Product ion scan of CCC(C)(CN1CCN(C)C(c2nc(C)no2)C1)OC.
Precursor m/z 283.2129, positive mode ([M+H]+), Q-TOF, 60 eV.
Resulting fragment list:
mz_array = [82.053, 83.061, 96.069, 97.077, 123.092, 137.108, 138.116]
intensity_array = [0.20, 0.16, 0.14, 1.00, 0.23, 0.14, 0.39]
CCS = 162.5
